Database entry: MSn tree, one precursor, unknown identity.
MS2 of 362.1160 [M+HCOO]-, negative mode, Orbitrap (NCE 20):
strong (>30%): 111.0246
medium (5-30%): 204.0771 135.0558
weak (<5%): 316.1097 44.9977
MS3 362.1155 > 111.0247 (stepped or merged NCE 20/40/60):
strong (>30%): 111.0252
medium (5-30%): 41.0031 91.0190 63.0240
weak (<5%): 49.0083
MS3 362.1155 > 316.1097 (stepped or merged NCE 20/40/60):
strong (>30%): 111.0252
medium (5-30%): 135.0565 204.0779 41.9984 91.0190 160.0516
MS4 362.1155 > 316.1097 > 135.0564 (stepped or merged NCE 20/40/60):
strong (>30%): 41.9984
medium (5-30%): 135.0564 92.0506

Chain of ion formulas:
C17H17FN3O5- -(C11H13N3O4)-> C6H4FO-
C17H17FN3O5- -(CH2O2)-> C16H15FN3O3- -(C9H8FNO2)-> C7H7N2O-
Q: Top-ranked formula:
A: C16H16FN3O3
Q: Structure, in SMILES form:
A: NC(=O)c1cccc(NC(=O)NCCOc2ccc(F)cc2)c1
